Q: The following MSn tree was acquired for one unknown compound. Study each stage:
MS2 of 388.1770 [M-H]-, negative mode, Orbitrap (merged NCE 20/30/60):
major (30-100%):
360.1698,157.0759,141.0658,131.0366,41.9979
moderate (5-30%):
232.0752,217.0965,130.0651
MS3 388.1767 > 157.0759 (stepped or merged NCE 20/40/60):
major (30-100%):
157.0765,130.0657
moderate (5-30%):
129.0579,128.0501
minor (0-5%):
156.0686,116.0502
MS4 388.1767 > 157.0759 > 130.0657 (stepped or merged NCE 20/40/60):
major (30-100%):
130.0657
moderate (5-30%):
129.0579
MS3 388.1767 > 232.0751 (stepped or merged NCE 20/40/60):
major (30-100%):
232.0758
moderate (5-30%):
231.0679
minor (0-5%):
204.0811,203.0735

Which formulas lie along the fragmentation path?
C22H22N5O2- -(C12H13N3O2)-> C10H9N2- -(CHN)-> C9H8N-
Formula	C22H23N5O2
Smiles	CC(C)C(C(=O)NCCc1c[nH]c2ccccc12)n1nnc2ccccc2c1=O
Name	EiM07-17983
